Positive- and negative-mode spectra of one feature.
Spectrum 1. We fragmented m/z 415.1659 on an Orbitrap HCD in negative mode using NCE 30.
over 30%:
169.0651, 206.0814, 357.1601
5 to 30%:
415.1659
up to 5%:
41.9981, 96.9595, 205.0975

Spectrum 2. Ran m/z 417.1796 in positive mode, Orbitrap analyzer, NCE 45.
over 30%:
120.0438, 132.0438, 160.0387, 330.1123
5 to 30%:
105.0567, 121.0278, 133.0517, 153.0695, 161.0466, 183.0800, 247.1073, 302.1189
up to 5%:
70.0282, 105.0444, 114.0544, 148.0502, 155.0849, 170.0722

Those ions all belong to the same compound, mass 416.1732 from 415.1659 as [M-H]-; 416.1723 from 417.1796 as [M+H]+.
Molecular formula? C25H24N2O4
Which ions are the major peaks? from the [M-H]- precursor, 357.1601 C23H21N2O2-, 205.0975 C11H13N2O2-, 169.0651 C12H9O-
What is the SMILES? C1COCCN1C(=O)c1ccc(NC(=O)COc2ccc(-c3ccccc3)cc2)cc1
Title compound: 2-(biphenyl-4-yloxy)-N-[4-(morpholin-4-ylcarbonyl)phenyl]acetamide
